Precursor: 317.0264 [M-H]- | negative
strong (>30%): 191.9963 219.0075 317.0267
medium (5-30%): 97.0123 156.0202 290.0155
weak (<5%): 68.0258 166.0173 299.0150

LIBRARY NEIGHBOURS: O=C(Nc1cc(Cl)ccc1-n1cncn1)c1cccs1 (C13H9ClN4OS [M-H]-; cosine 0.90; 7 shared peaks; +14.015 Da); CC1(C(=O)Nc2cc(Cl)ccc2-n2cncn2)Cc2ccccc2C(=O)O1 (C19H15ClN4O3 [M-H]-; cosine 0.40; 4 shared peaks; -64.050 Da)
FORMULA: C14H11ClN4OS
FRAGMENTS: 219.0075 C9H4ClN4O-; 97.0123 C5H5S-
RDBE: 11
SMILES: Clc1ccc(-n2cncn2)c(NC(=O)c2ccc(C)s2)c1
NAME: N-[5-chloro-2-(1H-1,2,4-triazol-1-yl)phenyl]-5-methylthiophene-2-carboxamide
INSTRUMENT: Bruker timsTOF Pro 2
COLLISION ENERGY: 20/40/60 eV combined
CCS: 170.3
